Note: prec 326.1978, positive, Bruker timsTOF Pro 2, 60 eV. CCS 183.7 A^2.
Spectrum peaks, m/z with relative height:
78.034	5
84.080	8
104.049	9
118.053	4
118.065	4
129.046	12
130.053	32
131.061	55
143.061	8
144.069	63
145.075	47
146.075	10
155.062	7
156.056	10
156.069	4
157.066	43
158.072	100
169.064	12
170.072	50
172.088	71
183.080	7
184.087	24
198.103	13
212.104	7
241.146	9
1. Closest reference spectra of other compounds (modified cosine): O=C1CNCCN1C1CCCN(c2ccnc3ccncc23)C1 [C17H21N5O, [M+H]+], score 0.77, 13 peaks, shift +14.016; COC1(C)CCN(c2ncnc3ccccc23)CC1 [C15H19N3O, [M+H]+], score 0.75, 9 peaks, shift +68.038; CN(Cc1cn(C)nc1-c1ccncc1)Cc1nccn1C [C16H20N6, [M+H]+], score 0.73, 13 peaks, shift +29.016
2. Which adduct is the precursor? [M+H]+
3. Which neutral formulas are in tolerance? C18H23N5O (+0.8 ppm), C18H31NS2 (+2.2 ppm), C10H27N7O3S (+2.8 ppm), C16H28N3O2P (-4.3 ppm); 22 CHNOPSFCl formulas within 10 ppm
4. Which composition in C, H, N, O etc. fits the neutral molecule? C18H23N5O
5. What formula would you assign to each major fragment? 172.088 C10H10N3+; 170.072 C10H8N3+; 158.072 C9H8N3+; 131.061 C8H7N2+; 130.053 C8H6N2+
6. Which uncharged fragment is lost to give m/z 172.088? C8H14N2O
7. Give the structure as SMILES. CC(C(=O)NC1CC1)N1CCN(c2ccnc3ccncc23)CC1
8. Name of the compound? N-cyclopropyl-2-[4-(1,6-naphthyridin-4-yl)piperazin-1-yl]propanamide
